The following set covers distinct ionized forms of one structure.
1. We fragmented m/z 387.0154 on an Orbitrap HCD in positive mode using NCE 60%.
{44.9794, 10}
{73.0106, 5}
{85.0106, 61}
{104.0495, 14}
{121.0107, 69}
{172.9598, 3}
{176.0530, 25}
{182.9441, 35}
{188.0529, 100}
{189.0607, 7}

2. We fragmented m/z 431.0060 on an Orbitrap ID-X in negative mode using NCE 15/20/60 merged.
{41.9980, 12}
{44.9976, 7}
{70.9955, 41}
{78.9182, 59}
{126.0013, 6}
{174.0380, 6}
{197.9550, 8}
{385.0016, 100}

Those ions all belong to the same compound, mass 386.0081 from 387.0154 as [M+H]+, 386.0078 from 431.0060 as [M+HCOO]-.
1. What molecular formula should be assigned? C18H15BrN2OS
2. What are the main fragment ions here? from the [M+H]+ precursor, 189.0607 C11H11NS+, 188.0529 C11H10NS+, 182.9441 C7H4BrO+, 176.0530 C10H10NS+, 104.0495 C7H6N+
3. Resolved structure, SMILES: Cc1nc(-c2ccccc2)sc1CNC(=O)c1cccc(Br)c1
